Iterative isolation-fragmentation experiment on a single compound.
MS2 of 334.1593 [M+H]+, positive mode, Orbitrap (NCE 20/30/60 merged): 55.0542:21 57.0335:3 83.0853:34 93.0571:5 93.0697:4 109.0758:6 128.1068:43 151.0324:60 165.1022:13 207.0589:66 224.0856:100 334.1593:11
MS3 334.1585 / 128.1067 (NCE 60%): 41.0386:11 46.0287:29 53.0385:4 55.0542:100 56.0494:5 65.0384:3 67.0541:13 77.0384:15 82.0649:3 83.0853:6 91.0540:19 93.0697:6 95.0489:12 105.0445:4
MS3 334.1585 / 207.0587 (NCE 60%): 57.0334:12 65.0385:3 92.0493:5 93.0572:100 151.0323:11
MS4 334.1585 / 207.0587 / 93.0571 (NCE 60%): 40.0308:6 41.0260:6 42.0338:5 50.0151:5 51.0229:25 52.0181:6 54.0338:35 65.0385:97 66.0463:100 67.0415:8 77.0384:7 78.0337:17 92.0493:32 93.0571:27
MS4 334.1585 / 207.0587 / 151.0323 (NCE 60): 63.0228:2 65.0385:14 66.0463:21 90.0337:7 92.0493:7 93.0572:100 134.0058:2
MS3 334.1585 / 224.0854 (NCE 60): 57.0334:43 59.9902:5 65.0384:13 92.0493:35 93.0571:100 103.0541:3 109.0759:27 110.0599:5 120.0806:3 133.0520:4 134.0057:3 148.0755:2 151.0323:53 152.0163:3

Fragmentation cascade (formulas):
C17H24N3O2S+, minus C10H10N2OS gives C7H14NO+
C17H24N3O2S+, minus C7H13NO gives C10H11N2OS+, minus C4H4NOS gives C6H7N+
C17H24N3O2S+, minus C7H13NO gives C10H11N2OS+, minus C3H4O gives C7H7N2S+
C17H24N3O2S+, minus C7H10O gives C10H14N3OS+
Formula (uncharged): C17H23N3O2S. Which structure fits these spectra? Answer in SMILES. CCC(=O)Nc1cccc(NC(=S)NC(=O)C2CCCCC2)c1.
